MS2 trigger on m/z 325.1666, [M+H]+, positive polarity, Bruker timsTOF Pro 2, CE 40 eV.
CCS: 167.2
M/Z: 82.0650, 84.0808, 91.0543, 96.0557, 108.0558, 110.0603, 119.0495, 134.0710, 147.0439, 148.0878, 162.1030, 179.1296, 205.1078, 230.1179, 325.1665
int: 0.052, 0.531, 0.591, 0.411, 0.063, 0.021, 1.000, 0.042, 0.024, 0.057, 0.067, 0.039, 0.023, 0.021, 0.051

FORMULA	C18H20N4O2
FRAGMENTS	162.1030 C9H12N3+; 148.0878 C8H10N3+; 119.0495 C8H7O+; 108.0558 C5H6N3+; 96.0557 C4H6N3+; 91.0543 C7H7+; 84.0808 C5H10N+; 82.0650 C5H8N+
DIAGNOSTIC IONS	91.0543 = benzyl/tropylium, 84.0808 = tetrahydropyridinium (piperidine type)
RDBE	11
GROUPS	amide, benzene ring, piperidine
SMILES	O=C(C1Cc2ccccc2O1)N1CCC(Nc2cccnn2)CC1
NAME	N-[1-(2,3-dihydro-1-benzofuran-2-carbonyl)piperidin-4-yl]pyridazin-3-amine
